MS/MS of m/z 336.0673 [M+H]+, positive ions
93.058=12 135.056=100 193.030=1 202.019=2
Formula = C16H15Cl2N3O
Fragments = 135.056 C7H7N2O+; 93.058 C6H7N+
Smiles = O=C(NCc1cccnc1)N1CCc2c(Cl)cc(Cl)cc2C1
Instrument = Bruker timsTOF Pro 2
Collision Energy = 40 eV
Ccs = 177.8
